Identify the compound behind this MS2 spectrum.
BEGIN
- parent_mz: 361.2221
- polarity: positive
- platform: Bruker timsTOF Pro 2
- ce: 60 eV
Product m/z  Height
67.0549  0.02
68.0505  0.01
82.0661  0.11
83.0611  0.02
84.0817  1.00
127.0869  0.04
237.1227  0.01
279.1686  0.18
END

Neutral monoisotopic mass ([M+H]+): 361.2221 - 1.0073 = 360.2148 Da
Got 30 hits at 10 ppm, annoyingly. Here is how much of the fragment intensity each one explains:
C12H25FN10O2 +0.6 ppm, 100%
C17H27F3N4O +3.1 ppm, 100%
C19H28N4O3 -3.7 ppm, 100%
C15H24N10O +3.8 ppm, 100%
C15H32N6S2 +5.1 ppm, 100%
The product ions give C17H27F3N4O and C19H28N4O3 the same support; formula: C17H27F3N4O (+3.1 ppm, RDBE 5).
Peak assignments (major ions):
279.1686 C13H22F3N2O+, loss of C4H6N2
127.0869 C6H11N2O+, loss of C11H17F3N2
84.0817 C5H10N+, loss of C12H18F3N3O
82.0661 C5H8N+, loss of C12H20F3N3O
Best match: Cc1nccn1CC1CCCN1C(=O)NC(CC(C)(C)C)C(F)(F)F [C17H27F3N4O]
Isomers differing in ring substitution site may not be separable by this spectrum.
